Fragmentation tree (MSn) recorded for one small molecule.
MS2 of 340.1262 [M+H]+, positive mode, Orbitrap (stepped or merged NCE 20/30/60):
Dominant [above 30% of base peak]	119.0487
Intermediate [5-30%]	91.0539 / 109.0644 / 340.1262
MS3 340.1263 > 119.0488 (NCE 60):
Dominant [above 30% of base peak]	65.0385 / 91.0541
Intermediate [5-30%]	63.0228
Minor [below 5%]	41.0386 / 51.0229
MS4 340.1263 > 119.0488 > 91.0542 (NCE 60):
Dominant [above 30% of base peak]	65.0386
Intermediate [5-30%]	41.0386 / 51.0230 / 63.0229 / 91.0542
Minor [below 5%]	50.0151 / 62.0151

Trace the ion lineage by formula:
C16H17F3N3O2+ -(C8H10F3N3O)-> C8H7O+ -(CO)-> C7H7+
1. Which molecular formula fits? C16H16F3N3O2
2. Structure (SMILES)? Cc1ccccc1C(=O)N1CCCC(c2nnc(C(F)(F)F)o2)C1
